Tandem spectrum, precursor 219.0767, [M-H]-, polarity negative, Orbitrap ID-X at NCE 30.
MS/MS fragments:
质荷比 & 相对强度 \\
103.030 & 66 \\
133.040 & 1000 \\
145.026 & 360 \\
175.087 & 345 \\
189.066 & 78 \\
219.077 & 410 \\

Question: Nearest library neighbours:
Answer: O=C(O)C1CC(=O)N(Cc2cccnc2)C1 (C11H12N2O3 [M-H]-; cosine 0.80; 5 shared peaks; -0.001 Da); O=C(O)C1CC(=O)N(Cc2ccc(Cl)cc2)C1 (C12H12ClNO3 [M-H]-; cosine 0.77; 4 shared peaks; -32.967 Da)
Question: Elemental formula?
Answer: C11H12N2O3
Question: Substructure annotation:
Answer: carboxylic acid, lactam, pyridine
Question: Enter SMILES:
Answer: O=C(O)C1CC(=O)N(Cc2ccccn2)C1
